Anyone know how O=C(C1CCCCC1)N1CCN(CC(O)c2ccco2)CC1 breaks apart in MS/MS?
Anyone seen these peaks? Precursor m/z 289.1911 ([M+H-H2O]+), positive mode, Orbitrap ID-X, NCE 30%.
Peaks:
BEGIN PEAKS
(55.0541, 8) <C4H7+>
(71.0602, 5)
(83.0854, 100) <C6H11+>
(97.0758, 7) <C5H9N2+>
(111.0802, 6) <C7H11O+>
(177.1025, 4) <C10H13N2O+>
(178.1102, 8) <C10H14N2O+>
(179.1180, 82) <C10H15N2O+>
(180.1382, 5) <C11H18NO+>
(207.1490, 5) <C12H19N2O+>
(289.1913, 44) <C17H25N2O2+>
END PEAKS
